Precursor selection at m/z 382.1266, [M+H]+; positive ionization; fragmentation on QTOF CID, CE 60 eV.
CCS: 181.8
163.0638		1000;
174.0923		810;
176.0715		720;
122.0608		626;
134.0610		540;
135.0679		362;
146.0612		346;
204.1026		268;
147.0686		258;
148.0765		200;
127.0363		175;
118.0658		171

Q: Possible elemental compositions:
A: C19H18F3NO4 (+1.4 ppm), C20H14F3N5 (-2.1 ppm), C17H20FN3O4S (+9.1 ppm); 119 CHNOPSFCl formulas within 10 ppm
Q: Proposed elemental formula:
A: C19H18F3NO4
Q: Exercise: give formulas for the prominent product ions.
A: 135.0679 C8H9NO+
Q: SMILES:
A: O=C1CCc2cc(OCC(O)COc3cccc(C(F)(F)F)c3)ccc2N1
